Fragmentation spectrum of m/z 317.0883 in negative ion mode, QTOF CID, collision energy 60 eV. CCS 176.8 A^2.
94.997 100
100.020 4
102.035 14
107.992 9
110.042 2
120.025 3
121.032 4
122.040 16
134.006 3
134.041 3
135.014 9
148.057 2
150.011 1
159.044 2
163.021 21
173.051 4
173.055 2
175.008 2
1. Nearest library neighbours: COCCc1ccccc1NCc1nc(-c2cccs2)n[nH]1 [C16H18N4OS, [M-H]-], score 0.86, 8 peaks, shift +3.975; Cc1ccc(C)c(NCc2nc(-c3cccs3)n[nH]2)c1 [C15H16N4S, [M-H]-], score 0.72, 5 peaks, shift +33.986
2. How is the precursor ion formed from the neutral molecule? [M-H]-
3. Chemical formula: C15H15FN4OS
4. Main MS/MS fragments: 134.041 C8H5FN-, 120.025 C7H3FN-, 102.035 C7H4N-, 100.020 C7H2N-
5. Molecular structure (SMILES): COCc1cc(F)ccc1NCc1nc(-c2cccs2)n[nH]1
